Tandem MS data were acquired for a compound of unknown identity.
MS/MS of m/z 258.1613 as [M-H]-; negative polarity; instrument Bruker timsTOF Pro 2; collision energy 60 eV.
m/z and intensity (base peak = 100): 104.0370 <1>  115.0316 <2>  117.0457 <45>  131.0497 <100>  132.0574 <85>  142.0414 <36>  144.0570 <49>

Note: [M-H]- assumed; M = 258.1613 + 1.0073 = 259.1686 Da.
6 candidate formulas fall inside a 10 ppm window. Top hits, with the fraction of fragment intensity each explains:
C15H21N3O +0.4 ppm, 100%
C10H21F4N3 +5.5 ppm, 31%
C13H26NO2P -5.9 ppm, 68%
C8H18FN9 +6.4 ppm, 32%
C14H26ClNO -6.6 ppm, 68%
Of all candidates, C15H21N3O explains the product ions best (+0.4 ppm, RDBE 7).
Fragment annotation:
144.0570 C8H6N3-, loss of C7H14O
142.0414 C8H4N3-, loss of C7H16O
132.0574 C7H6N3-, loss of C8H14O
117.0457 C7H5N2-, loss of C8H15NO
Best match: CCC1(CO)CCCN(c2nc3ccccc3[nH]2)C1 [C15H21N3O]
